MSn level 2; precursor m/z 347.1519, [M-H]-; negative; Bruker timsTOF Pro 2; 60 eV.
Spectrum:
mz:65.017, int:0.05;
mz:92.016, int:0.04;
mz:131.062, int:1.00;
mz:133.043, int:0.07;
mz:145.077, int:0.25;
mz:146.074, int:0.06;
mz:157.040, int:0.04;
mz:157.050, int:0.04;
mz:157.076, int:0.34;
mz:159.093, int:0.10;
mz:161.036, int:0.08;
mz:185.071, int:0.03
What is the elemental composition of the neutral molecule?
C20H20N4O2
Structural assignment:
Cc1cccc2c1N(C1CC1)CCN2C(=O)c1cc(-c2ccco2)[nH]n1
